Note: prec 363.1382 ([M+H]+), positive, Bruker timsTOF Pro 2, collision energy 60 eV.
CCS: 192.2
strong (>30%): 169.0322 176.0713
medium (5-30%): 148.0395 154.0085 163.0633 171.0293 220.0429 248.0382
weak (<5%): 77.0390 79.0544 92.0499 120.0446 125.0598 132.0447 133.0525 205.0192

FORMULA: C18H22N2O4S
SMILES: COc1ccc(-c2nc(C(=O)NCC3(C)CCCO3)cs2)cc1OC
